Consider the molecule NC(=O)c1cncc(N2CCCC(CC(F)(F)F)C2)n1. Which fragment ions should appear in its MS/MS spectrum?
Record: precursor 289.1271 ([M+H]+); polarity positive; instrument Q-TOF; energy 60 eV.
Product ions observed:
# m/z (Th);int
81.0458;44
96.0568;33
97.0457;26
98.0416;32
106.0662;25
107.0486;24
107.0653;29
109.0455;25
119.0615;25
120.0564;22
134.0715;23
138.0536;77
146.0741;25
160.0882;77
162.0528;24
166.0847;100
